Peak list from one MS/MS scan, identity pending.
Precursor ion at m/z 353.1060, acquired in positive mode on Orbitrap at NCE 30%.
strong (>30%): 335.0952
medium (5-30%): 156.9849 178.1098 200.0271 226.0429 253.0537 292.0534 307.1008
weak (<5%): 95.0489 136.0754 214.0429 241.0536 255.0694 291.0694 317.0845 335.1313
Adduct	[M+H]+
Precursor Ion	C17H19ClFN2O3+
Neutral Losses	H2O (water) to 335.0952
Formula	C17H18ClFN2O3
Smiles	O=C(c1c(F)cccc1Cl)N1CCN(CC(O)c2ccco2)CC1
